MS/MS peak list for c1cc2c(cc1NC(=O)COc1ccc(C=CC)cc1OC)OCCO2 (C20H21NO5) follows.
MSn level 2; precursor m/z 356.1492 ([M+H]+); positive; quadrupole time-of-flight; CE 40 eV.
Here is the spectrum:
91.054	7	C7H7+
95.037	14	C5H5NO+
104.062	7	C8H8+
107.049	15	C7H7O+
108.047	7	C6H6NO+
117.070	7	C9H9+
121.065	7	C8H9O+
132.056	7	C9H8O+
147.081	9	C10H11O+
149.060	100	C9H9O2+
151.063	49	C8H9NO2+
162.069	64	C10H10O2+
164.071	53	C9H10NO2+
164.084	15	C10H12O2+
192.067	19	C10H10NO3+
193.074	19	C10H11NO3+
CCS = 191.4
